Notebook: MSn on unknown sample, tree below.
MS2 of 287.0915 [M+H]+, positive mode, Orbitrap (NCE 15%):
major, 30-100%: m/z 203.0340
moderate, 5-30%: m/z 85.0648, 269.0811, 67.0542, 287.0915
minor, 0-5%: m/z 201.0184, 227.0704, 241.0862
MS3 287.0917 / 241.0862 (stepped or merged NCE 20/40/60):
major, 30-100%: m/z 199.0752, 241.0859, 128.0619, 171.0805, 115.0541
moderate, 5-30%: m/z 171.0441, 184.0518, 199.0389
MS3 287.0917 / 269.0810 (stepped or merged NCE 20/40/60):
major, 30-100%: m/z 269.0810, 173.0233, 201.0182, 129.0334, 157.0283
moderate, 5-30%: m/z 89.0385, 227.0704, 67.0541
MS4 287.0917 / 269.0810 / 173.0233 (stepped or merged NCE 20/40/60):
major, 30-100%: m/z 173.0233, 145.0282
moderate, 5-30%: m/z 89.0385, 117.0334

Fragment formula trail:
C16H15O5+, minus CH2O2 gives C15H13O3+
C16H15O5+, minus H2O gives C16H13O4+, minus C6H8O gives C10H5O3+
formula: C16H14O5
np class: Shikimates and Phenylpropanoids / Coumarins / Furocoumarins
smiles: CC1(C)OC1COc1c2occc2cc2ccc(=O)oc12
name: Heraclenin
main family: Apiaceae
